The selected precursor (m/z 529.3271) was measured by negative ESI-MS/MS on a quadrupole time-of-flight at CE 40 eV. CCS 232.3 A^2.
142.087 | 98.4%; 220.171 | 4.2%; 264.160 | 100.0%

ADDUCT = [2M-H]-
FORMULA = C15H23NO3
NAME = 1-[2-(cyclohex-1-en-1-yl)acetyl]-6-methylpiperidine-3-carboxylic acid
SMILES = CC1CCC(C(=O)O)CN1C(=O)CC1=CCCCC1
